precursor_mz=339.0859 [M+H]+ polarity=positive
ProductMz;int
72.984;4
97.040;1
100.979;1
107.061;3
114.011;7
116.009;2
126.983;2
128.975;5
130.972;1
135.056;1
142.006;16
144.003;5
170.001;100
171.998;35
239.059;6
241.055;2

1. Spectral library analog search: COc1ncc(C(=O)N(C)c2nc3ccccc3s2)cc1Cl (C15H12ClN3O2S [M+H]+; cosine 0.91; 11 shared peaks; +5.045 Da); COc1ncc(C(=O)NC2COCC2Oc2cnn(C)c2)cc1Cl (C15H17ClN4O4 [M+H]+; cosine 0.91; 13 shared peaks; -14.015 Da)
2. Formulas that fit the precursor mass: C14H15ClN4O4 (+1.3 ppm), C12H20ClN2O5P (-3.6 ppm), C12H19FN2O4S2 (+4.7 ppm), C9H15FN6O5S (-6.6 ppm), C17H17Cl2FN2 (+9.9 ppm); 106 CHNOPSFCl formulas within 10 ppm
3. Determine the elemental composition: C14H15ClN4O4
4. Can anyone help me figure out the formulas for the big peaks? 170.001 C7H5ClNO2+; 142.006 C6H5ClNO+; 114.011 C5H5ClN+
5. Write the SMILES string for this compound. c1n[nH]cc1OC1COCC1NC(=O)c1cnc(OC)c(Cl)c1
6. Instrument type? Bruker timsTOF Pro 2
7. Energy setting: 40 eV
8. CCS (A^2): 174.2
